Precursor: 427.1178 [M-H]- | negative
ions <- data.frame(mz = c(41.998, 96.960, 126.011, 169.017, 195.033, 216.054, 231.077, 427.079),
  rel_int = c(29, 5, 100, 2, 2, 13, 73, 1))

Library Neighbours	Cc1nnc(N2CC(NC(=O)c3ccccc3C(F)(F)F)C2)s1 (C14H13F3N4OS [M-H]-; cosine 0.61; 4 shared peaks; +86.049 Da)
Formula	C21H21ClN4O4
Diagnostic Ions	41.998 = cyanate
Smiles	COc1ccc(-c2ccc(=O)n(CCNC(=O)Nc3ccccc3Cl)n2)cc1OC
Instrument	Orbitrap ID-X
Collision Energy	NCE 30
